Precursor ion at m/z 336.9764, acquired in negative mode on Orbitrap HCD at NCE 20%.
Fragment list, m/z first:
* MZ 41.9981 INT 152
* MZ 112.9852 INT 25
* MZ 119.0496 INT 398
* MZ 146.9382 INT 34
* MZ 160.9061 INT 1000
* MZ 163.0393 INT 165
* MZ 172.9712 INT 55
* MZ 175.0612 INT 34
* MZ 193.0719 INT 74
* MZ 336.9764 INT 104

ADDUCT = [M-H]-
FORMULA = C12H11BrN4OS
SMILES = O=C(NC1CN(c2cnccn2)C1)c1cc(Br)cs1
